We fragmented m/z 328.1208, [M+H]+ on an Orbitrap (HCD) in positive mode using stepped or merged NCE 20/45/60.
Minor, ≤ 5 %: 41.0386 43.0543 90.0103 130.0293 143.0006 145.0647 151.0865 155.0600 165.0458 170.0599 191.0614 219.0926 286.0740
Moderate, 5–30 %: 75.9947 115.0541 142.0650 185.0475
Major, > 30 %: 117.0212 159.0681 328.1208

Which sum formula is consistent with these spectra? C18H18ClN3O
Annotated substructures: amide, benzene ring, pyrazole, aryl chloride
Canonical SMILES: CCCc1nn(C)c(C(=O)Nc2ccc3ccccc3c2)c1Cl
Substance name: 4-chloro-1-methyl-N-(2-naphthyl)-3-propyl-1H-pyrazole-5-carboxamide
